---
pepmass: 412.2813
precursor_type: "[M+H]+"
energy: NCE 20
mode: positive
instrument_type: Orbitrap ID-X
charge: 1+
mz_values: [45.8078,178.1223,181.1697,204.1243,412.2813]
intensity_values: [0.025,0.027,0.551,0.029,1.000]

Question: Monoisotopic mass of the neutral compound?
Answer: 411.2747
Question: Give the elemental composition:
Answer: C22H33N7O
Question: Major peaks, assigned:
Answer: 181.1697 C11H21N2+
Question: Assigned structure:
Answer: c1(NC(=O)CN2CCCC3(CCN(C)CC3)C2)cc(C)nn1-c1nc(C)cc(C)n1
